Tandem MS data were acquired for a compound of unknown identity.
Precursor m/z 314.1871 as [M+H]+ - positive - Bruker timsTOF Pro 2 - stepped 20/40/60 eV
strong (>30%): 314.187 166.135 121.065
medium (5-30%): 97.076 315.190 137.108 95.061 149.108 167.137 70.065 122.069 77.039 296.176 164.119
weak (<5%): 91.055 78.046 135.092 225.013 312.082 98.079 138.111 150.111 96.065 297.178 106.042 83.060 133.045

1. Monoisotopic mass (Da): 313.1790
2. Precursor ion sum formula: C18H24N3O2+
3. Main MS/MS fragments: 166.135 C9H16N3+; 137.108 C8H13N2+; 121.065 C8H9O+; 97.076 C5H9N2+; 95.061 C5H7N2+
4. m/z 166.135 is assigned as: C9H16N3+
5. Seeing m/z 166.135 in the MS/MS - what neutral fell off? C9H8O2
6. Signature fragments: 121.065 = methoxybenzyl; 91.055 = benzyl/tropylium; 77.039 = phenyl
7. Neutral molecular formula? C18H23N3O2
8. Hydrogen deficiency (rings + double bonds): 9
9. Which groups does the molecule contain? amide; methoxy; benzene ring; piperidine; pyrazole
10. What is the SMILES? COc1ccc(CC(=O)N2CCCC(c3cc(C)[nH]n3)C2)cc1
